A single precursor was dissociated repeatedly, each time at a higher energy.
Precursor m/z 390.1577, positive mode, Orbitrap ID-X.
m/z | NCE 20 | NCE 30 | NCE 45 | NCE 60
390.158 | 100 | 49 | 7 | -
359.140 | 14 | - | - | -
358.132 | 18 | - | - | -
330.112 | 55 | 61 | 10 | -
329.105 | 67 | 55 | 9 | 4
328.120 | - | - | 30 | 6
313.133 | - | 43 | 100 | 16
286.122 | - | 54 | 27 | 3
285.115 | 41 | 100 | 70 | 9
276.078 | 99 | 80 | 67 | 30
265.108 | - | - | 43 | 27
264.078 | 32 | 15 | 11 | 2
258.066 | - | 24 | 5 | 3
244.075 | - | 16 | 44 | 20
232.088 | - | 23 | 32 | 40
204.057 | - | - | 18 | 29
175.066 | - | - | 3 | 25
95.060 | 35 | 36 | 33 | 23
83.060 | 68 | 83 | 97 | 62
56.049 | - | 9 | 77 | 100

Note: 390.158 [C18H21FN5O4+] is the top peak at low CE, replaced by 56.049 [C3H6N+] once the energy is high.
What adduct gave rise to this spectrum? [M+H]+. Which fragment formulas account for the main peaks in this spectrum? 359.140 C17H18FN5O3+, 358.132 C17H17FN5O3+, 329.105 C16H14FN4O3+, 328.120 C16H15FN5O2+, 285.115 C15H14FN4O+, 276.078 C13H11FN3O3+, 265.108 C15H13N4O+, 264.078 C12H11FN3O3+. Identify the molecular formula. C18H20FN5O4. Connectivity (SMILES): CON=C1CN(c2nc3c(cc2F)c(=O)c(C(=O)O)cn3C2CC2)CC1CN. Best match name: Gemifloxacin.
